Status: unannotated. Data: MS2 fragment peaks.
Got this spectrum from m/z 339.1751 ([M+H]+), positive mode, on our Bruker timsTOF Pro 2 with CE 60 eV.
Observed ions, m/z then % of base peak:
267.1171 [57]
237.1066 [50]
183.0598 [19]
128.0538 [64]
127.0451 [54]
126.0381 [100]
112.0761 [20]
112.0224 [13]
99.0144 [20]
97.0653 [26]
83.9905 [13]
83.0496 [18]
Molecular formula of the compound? C17H26N2O3S
Anyone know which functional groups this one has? amide, alcohol, piperidine, thiazole
Proposed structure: CCCc1ncc(C(=O)N2CCC3(CC2)C(O)CC3OCC)s1
